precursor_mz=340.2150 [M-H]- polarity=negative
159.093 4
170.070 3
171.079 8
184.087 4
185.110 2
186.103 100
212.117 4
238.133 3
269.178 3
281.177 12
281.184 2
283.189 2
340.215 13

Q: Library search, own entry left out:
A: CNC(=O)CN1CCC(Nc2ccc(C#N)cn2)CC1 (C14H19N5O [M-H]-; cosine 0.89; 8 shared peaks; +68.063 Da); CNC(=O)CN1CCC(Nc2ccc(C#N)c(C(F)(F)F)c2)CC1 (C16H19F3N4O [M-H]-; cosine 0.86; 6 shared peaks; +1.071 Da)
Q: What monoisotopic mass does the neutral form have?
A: 341.2216
Q: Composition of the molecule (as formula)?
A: C19H27N5O
Q: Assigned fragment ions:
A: 281.177 C17H21N4-, 269.178 C16H21N4-, 186.103 C11H12N3-, 184.087 C11H10N3-, 159.093 C10H11N2-
Q: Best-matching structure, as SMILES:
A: CNC(=O)CN1CCC(Nc2ncnc3ccc(C(C)C)cc23)CC1
Q: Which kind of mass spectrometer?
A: Bruker timsTOF Pro 2
Q: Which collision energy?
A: 40 eV
Q: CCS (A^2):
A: 196.6
